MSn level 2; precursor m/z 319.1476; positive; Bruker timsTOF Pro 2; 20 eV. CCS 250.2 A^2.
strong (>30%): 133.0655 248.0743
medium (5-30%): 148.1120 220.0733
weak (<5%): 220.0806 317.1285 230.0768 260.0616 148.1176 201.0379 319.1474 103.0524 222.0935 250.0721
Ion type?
[M+H]+
Identify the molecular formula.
C17H22N2O2S
2D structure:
Cc1ccc(C(=O)N2CSCC2C(=O)N2CCCC2)cc1C
